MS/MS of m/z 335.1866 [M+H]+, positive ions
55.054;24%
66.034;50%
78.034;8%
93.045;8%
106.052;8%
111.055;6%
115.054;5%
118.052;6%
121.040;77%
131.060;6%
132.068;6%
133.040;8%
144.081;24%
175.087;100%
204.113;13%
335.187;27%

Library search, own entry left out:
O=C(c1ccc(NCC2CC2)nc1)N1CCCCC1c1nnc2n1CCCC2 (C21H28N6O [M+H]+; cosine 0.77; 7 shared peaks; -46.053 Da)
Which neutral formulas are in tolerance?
C20H22N4O (-0.1 ppm), C12H26N6O3S (+1.8 ppm), C17H31FOS2 (-2.1 ppm); 16 CHNOPSFCl formulas within 5 ppm
Determine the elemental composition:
C20H22N4O
Top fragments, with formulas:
175.087 C10H11N2O+, 121.040 C6H5N2O+, 55.054 C4H7+
Structure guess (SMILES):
O=C(NCCc1c[nH]c2ccccc12)c1ccc(NCC2CC2)nc1
MS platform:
Orbitrap ID-X, MSn scans merged into one pseudo-MS2
Which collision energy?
stepped or merged NCE 20/30/40/60
